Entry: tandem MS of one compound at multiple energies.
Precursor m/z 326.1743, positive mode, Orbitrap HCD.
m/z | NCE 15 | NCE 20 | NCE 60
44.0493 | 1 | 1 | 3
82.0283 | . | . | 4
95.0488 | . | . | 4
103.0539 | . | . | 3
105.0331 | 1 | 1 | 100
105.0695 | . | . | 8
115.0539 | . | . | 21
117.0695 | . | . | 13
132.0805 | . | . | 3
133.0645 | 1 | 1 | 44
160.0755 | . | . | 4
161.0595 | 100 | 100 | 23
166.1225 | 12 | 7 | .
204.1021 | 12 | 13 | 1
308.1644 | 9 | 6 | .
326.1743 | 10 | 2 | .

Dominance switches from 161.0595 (C10H9O2+) to 105.0331 (C7H5O+) across the collision energy range.
Adduct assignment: [M+H]+. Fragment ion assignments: 204.1021 C12H14NO2+; 166.1225 C10H16NO+; 161.0595 C10H9O2+; 133.0645 C9H9O+; 117.0695 C9H9+; 115.0539 C9H7+; 105.0331 C7H5O+. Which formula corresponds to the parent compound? C20H23NO3. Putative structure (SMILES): Cc1cccc(C)c1OCCNC(=O)CCC(=O)c1ccccc1. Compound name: N-[2-(2,6-dimethylphenoxy)ethyl]-4-oxo-4-phenylbutanamide.
